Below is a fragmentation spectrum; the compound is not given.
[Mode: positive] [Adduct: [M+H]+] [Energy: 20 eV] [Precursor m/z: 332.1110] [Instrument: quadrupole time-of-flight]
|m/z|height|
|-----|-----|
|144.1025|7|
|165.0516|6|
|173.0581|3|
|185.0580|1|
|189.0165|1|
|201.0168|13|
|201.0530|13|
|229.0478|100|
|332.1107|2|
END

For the [M+H]+ case the neutral comes to 332.1110 - 1.0073 = 331.1037 Da.
Of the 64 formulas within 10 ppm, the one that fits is C15H16F3NO4 (+1.8 ppm, RDBE 7).
Consistent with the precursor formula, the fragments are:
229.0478 C11H8F3O2+, loss of C4H9NO2
201.0530 C10H8F3O+, loss of C5H9NO3
201.0168 C9H4F3O2+, loss of C6H13NO2
Fragments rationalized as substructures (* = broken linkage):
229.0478 *C(=O)c1cc(C(F)(F)F)ccc1OCC=C
201.0530 *c1cc(C(F)(F)F)ccc1OCC=C
201.0168 *COc1ccc(C(F)(F)F)cc1C(*)=O
Identity: 2-{N-ethyl-1-[2-(prop-2-en-1-yloxy)-5-(trifluoromethyl)phenyl]formamido}acetic acid, C15H16F3NO4, structure C=CCOc1ccc(C(F)(F)F)cc1C(=O)N(CC)CC(=O)O.
